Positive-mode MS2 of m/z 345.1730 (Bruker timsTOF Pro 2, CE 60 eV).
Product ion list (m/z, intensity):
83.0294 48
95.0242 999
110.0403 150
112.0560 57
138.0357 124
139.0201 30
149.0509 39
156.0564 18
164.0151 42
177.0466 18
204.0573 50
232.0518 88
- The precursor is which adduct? [M+H]+
- What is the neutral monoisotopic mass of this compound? 344.1649
- Neutral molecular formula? C18H21FN4O2
- Suggested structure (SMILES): N(C)C(=O)c1cc(NC(=O)c2cnn(C3CCCCC3)c2)ccc1F
- Exam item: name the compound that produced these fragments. 1-cyclohexyl-N-[4-fluoro-3-(methylcarbamoyl)phenyl]-1H-pyrazole-4-carboxamide
